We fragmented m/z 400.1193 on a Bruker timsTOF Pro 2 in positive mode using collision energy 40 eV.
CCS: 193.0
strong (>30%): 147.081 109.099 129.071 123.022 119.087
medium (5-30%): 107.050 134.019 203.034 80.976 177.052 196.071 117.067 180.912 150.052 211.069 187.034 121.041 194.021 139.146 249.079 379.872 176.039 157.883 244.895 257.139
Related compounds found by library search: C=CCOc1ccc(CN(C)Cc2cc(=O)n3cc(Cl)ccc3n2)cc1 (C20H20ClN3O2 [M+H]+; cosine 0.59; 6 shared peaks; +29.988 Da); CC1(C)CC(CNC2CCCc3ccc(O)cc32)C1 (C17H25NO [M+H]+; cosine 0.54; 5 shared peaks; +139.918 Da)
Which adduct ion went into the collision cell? [M+H]+
If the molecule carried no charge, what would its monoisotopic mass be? 399.1116
Candidate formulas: C12H20F2N5O6P (+0.2 ppm), C19H20F3NO3S (+1.1 ppm), C13H25N3O7S2 (-3.4 ppm), C19H17F4NO4 (+6.6 ppm), C13H21Cl2F2N7O (-8.1 ppm); 159 CHNOPSFCl formulas within 10 ppm
Molecular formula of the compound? C19H20F3NO3S
IHD? 9
Functional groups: sulfonamide, benzene ring, trifluoromethyl
Predicted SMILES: CN(Cc1ccccc1C(F)(F)F)S(=O)(=O)CCc1ccc2c(c1)CCO2
